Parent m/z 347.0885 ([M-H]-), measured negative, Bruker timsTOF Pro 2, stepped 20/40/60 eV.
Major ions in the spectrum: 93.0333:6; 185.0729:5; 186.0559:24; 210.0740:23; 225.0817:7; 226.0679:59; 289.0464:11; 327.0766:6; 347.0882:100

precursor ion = C14H17F2N2O4S-
formula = C14H18F2N2O4S
rdbe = 6
groups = amide; alcohol; sulfonamide; benzene ring; pyrrolidine
smiles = CC(CO)NS(=O)(=O)c1ccc(C(=O)N2CC(F)C(F)C2)cc1
name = 4-[(3R,4S)-3,4-difluoropyrrolidine-1-carbonyl]-N-(1-hydroxypropan-2-yl)benzene-1-sulfonamide
